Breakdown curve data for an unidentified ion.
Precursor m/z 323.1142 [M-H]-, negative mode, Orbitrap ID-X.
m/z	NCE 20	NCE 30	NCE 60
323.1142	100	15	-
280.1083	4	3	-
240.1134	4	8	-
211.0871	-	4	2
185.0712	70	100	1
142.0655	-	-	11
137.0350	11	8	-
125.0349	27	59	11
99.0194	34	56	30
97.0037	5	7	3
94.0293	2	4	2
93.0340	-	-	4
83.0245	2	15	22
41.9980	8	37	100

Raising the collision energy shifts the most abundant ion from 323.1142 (C17H15N4O3-) to 41.9980 (CNO-).
FORMULA: C17H16N4O3
SMILES: O=C(c1ccc(-n2cccc2)cc1)N1CC(N2C(=O)CNC2=O)C1
